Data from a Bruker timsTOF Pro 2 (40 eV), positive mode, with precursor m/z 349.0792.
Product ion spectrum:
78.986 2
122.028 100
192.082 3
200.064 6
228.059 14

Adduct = [M+H]+
Formula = C14H18ClFN2O3S
Groups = amide, sulfonamide, benzene ring, aryl fluoride, aryl chloride
Smiles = Cc1c(F)cc(Cl)c2c1CCCN2C(=O)CN(C)S(C)(=O)=O
